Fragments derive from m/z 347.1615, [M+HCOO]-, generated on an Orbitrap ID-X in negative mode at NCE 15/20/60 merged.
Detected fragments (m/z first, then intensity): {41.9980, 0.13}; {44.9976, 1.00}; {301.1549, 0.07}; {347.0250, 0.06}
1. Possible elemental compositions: C9H24ClFN6O2 (-0.1 ppm), C17H22N2O3 (+0.8 ppm), C12H23ClN6O (+3.7 ppm), C15H27O4P (-4.6 ppm); 12 CHNOPSFCl formulas within 5 ppm
2. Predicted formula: C17H22N2O3
3. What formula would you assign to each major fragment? 301.1549 C17H21N2O3-; 44.9976 CHO2-; 41.9980 CNO-
4. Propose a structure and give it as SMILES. CC1(O)CC(NC(=O)OC(C)(C)C)(c2ccc(C#N)cc2)C1
